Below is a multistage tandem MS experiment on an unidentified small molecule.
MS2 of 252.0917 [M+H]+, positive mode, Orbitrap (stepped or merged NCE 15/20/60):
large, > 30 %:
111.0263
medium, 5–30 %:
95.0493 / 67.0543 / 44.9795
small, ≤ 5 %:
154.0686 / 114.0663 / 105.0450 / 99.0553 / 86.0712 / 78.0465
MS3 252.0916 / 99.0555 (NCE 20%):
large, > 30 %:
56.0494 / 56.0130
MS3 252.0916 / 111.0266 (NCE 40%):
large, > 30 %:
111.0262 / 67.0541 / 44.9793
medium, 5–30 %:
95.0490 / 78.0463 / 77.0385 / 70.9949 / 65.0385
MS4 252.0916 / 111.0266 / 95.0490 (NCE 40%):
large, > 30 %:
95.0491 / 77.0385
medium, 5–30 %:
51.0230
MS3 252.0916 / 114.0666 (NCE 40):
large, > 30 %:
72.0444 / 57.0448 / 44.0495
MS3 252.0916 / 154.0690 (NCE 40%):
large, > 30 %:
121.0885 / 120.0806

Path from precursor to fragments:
C10H14N5OS+, minus C4H7N5O gives C6H7S+
C10H14N5OS+, minus C2H2N4O gives C8H12NS+
FORMULA	C10H13N5OS
SMILES	CC(c1cccs1)N(C)C(=O)Cn1cnnn1
